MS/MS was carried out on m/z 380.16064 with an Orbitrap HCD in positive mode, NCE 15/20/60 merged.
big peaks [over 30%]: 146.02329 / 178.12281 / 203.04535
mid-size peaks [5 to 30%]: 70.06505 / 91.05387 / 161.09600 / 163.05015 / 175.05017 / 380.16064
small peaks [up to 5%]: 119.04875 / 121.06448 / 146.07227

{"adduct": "[M+H]+", "formula": "C21H21N3O4", "smiles": "COc1ccc(C2CCCN2C(=O)Cn2c(=O)[nH]c3ccccc3c2=O)cc1"}
